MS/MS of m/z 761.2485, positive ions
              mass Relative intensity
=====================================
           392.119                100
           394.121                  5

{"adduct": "[2M+Na]+", "formula": "C20H17F2N3O2", "instrument": "Bruker timsTOF Pro 2", "collision_energy": "20 eV", "ccs": "262.1"}
